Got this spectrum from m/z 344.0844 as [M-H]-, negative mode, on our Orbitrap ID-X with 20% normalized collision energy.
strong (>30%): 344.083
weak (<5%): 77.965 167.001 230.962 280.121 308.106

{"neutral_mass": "345.0914", "formula": "C14H20ClN3O3S", "class": "Benzenesulfonamides", "smiles": "CC1CCCC(C)N1NC(=O)c1ccc(Cl)c(S(N)(=O)=O)c1", "name": "clopamide"}
